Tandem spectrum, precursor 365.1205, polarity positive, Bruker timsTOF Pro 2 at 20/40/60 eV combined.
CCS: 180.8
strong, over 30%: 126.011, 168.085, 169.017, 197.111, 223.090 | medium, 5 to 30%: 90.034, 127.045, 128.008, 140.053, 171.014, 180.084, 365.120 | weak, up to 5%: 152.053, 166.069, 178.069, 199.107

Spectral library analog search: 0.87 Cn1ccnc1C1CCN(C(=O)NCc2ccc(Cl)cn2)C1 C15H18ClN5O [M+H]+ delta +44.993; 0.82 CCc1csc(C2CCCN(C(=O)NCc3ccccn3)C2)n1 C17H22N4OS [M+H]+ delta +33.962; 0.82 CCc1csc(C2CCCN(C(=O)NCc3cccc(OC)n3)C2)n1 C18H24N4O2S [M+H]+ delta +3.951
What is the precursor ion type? [M+H]+
Which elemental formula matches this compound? C17H21ClN4OS
Assign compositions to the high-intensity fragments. 223.090 C11H15N2OS+; 197.111 C10H17N2S+; 169.017 C7H6ClN2O+; 168.085 C9H14NS+; 126.011 C6H5ClN+
Neutral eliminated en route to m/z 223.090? C6H7ClN2
rdbe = 9
Substructure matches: urea, pyridine, piperidine, thiazole, aryl chloride
Predicted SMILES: CCc1csc(C2CCCN(C(=O)NCc3ccc(Cl)cn3)C2)n1
